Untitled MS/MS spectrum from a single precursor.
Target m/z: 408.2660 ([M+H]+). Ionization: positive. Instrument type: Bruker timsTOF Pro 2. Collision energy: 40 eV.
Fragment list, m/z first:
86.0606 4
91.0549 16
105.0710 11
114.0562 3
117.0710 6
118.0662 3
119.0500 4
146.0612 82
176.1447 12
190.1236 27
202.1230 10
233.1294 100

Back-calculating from [M+H]+, 408.2660 - 1.0073 yields a neutral mass of 407.2587 Da.
39 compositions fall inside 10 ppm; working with C25H33N3O2 (+3.6 ppm; RDBE 11).
The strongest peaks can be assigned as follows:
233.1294 C13H17N2O2+, loss of C12H17N
202.1230 C13H16NO+, loss of C12H18N2O
190.1236 C12H16NO+, loss of C13H18N2O
176.1447 C12H18N+, loss of C13H16N2O2
146.0612 C9H8NO+, loss of C16H26N2O
119.0500 C8H7O+, loss of C17H27N3O
117.0710 C9H9+, loss of C16H25N3O2
105.0710 C8H9+, loss of C17H25N3O2
91.0549 C7H7+, loss of C18H27N3O2; benzyl/tropylium
Structural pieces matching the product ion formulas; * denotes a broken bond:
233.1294 *C(=O)NCc1ccccc1CN1CCOCC1
202.1230 *C(=O)N1CCC(Cc2ccccc2)CC1
190.1236 *Cc1ccccc1CN1CCOCC1
176.1447 *N1CCC(Cc2ccccc2)CC1
Candidate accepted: O=C(NCc1ccccc1CN1CCOCC1)N1CCC(Cc2ccccc2)CC1, C25H33N3O2.
